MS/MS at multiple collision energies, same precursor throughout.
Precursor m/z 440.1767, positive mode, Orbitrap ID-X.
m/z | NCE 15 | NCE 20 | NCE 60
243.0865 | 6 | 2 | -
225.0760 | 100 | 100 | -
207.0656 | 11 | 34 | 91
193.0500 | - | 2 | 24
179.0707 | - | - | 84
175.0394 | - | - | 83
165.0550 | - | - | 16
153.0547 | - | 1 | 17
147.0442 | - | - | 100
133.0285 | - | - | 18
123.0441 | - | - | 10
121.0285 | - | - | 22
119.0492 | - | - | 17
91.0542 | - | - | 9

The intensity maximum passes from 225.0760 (C11H13O5+) at low energy to 147.0442 (C9H7O2+) at high energy.
Adduct	[M+NH4]+
Fragments	225.0760 C11H13O5+, 207.0656 C11H11O4+, 193.0500 C10H9O4+, 179.0707 C10H11O3+, 175.0394 C10H7O3+, 165.0550 C9H9O3+, 153.0547 C8H9O3+, 147.0442 C9H7O2+
Formula	C17H26O12
Class	Lipids and lipid-like molecules > Prenol lipids > Terpene glycosides
Smiles	COC(=O)C1=COC(OC2OC(CO)C(O)C(O)C2O)C2C1(O)CC(O)C2(C)O
Name	Lamiide
Reported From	Phyla dulcis, Phlomis linearis, Phlomis aurea, Penstemon strictus and 16 more
